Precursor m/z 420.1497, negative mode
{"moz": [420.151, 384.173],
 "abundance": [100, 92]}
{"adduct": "[M+Cl]-", "candidate_formulas": "C21H24FN3O3 (+0.3 ppm), C23H28ClNO2 (-1.4 ppm), C12H27N5O9 (-1.5 ppm), C14H30ClFN5O2P (-1.7 ppm), C13H31N5O4S2 (-3.8 ppm); 39 CHNOPSFCl formulas within 5 ppm", "formula": "C21H24FN3O3", "neutral_losses": "ClH (hydrogen chloride) to 384.173", "rdbe": "11", "groups": "amide; alcohol; benzene ring; pyridine; pyrrolidine; aryl fluoride", "smiles": "CCc1cnccc1CNC(=O)C1CC(O)CN1C(=O)Cc1ccccc1F", "instrument": "Orbitrap ID-X", "collision_energy": "NCE 15"}
